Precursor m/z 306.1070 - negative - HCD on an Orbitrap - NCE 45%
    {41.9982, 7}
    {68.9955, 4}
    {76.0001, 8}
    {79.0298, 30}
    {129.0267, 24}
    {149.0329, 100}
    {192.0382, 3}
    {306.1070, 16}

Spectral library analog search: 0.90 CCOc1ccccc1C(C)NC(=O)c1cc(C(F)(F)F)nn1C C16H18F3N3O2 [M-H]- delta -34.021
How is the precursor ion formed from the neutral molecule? [M-H]-
Which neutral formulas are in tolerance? C12H16F3N3O3 (-0.3 ppm), C14H20ClF2NO2 (-2.6 ppm), C20H18ClN (+4.9 ppm); 18 CHNOPSFCl formulas within 5 ppm
Give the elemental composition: C12H16F3N3O3
Which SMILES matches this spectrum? [nH]1nc(C(=O)NC2(CCO)CCOC2)c(C)c1C(F)(F)F
